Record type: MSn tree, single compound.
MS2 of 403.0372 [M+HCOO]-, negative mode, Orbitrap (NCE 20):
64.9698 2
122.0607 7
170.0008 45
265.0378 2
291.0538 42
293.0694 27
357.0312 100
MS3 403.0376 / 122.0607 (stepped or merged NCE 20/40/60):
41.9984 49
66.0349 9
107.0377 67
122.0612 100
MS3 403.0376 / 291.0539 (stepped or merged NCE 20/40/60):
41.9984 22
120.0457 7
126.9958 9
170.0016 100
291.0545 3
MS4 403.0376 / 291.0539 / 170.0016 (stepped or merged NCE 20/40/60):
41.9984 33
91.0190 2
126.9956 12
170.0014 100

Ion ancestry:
C15H16ClN2O7S-, minus C8H8ClNO6S gives C7H8NO-
C15H16ClN2O7S-, minus CH4O4S gives C14H12ClN2O3-, minus C7H7NO gives C7H5ClNO2-
Composition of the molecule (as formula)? C14H15ClN2O5S. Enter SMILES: NC(=O)C1CCS(=O)(=O)C12CN(C(=O)c1ccc(Cl)c(O)c1)C2.
